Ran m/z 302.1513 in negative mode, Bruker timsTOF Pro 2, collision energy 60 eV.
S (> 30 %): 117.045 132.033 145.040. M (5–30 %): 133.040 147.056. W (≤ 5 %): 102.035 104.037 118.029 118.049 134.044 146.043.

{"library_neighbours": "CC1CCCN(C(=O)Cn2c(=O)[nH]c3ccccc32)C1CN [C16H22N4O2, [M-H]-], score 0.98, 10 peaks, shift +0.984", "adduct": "[M-H]-", "formula": "C16H21N3O3", "smiles": "O=C(Cn1c(=O)[nH]c2ccccc21)NC1CCC(CO)CC1"}
